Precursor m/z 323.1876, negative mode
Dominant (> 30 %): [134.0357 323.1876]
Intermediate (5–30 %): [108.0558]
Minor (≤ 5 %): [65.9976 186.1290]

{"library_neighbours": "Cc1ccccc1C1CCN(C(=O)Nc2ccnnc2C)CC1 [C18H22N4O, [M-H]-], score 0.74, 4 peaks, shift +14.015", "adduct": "[M-H]-", "candidate_formulas": "C19H24N4O (-0.4 ppm), C18H28O5 (+3.7 ppm), C12H29N4O4P (+6.9 ppm), C13H26F2N4O3 (-7.5 ppm); 23 CHNOPSFCl formulas within 10 ppm", "formula": "C19H24N4O", "groups": "urea, benzene ring, piperidine", "smiles": "Cc1nnccc1NC(=O)N1CCC(CCc2ccccc2)CC1", "instrument": "Bruker timsTOF Pro 2", "collision_energy": "40 eV", "ccs": "205.2"}
